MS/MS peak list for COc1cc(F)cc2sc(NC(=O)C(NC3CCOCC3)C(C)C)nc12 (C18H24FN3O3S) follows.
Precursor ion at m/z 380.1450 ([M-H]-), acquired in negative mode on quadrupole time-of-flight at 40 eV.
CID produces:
high, above 30% of base peak | 208.983
mid, 5-30% | 181.996; 197.019; 252.025; 380.146
low, below 5% | 180.988; 266.046; 280.057; 281.066
